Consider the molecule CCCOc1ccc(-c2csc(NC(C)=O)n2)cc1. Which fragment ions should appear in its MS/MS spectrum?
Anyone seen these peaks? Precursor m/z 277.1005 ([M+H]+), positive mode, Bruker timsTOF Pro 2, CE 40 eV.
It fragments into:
106.065 10
107.049 11 C7H7O+
123.027 9
133.011 10
134.061 8
151.022 33
164.041 5 C8H8N2S+
166.033 18
192.036 11 C9H8N2OS+
193.044 100 C9H9N2OS+
195.041 7
235.091 40 C12H15N2OS+
CCS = 167.3
